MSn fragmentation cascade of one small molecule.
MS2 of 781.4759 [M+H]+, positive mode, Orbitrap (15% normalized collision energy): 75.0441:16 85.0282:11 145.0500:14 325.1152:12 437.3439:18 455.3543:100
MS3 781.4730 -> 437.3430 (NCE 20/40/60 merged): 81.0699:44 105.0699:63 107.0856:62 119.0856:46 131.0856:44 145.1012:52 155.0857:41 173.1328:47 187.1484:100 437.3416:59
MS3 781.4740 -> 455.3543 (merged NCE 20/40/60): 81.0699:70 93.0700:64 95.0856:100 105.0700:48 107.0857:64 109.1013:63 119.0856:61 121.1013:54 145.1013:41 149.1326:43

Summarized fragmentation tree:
C42H69O13+ -(C12H24O11)-> C30H45O2+
C42H69O13+ -(C12H22O10)-> C30H47O3+
What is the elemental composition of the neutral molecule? C42H68O13. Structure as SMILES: CC1OC(OC2CCC3(C)C(CCC4(C)C3C=CC35OCC6(CCC(C)(C)CC63)C(O)CC45C)C2(C)CO)C(O)C(OC2OC(CO)C(O)C(O)C2O)C1O.
